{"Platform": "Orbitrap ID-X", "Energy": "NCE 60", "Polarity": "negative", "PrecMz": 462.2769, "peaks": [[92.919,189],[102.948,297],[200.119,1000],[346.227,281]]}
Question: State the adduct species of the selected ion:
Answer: [M-H]-
Question: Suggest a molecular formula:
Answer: C28H37N3O3
Question: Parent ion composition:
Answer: C28H36N3O3-
Question: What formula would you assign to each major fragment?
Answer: 346.227 C23H28N3-, 200.119 C12H14N3-
Question: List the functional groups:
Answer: carboxylic acid; tertiary amine; benzene ring; piperidine; imidazole
Question: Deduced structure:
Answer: C1CC(c2nc3ccccc3n2CCOCC)CCN1CCc1ccc(C(C)(C)C(=O)O)cc1
Question: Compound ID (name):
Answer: Bilastine
